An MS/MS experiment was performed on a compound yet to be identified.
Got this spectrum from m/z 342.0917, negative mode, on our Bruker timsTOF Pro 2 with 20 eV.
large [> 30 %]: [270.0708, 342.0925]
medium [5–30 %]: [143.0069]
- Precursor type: [M-H]-
- Identify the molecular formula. C16H19ClFNO4
- Canonical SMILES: Cc1cc(C(=O)N(CCC(=O)O)C2CCOCC2)c(Cl)cc1F
